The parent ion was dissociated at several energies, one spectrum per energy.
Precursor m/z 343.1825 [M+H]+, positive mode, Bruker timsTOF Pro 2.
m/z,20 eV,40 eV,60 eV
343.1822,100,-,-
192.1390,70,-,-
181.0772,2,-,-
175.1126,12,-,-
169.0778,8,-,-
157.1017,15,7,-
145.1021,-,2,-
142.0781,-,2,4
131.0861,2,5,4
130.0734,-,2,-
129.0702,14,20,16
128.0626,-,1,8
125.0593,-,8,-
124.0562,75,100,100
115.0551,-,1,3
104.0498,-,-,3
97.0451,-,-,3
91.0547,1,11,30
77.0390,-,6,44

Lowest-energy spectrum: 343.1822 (C20H24FN2O2+) on top. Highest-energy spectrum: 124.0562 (C7H7FN+) on top.
{"fragments": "157.1017 C12H13+; 129.0702 C10H9+; 124.0562 C7H7FN+; 91.0547 C7H7+; 77.0390 C6H5+", "formula": "C20H23FN2O2", "name": "2-[(2-fluorophenyl)amino]-N-[(4-phenyloxan-4-yl)methyl]acetamide", "smiles": "O=C(CNc1ccccc1F)NCC1(c2ccccc2)CCOCC1"}
